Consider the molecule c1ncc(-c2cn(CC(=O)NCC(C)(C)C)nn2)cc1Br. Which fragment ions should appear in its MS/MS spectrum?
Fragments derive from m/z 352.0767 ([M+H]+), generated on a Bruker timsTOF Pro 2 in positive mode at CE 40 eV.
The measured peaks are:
<peak mz="195.963" i="100"/>
<peak mz="208.970" i="35"/>
<peak mz="72.045" i="23"/>
<peak mz="100.112" i="20"/>
<peak mz="130.053" i="12"/>
<peak mz="196.972" i="11"/>
Collision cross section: 188.6
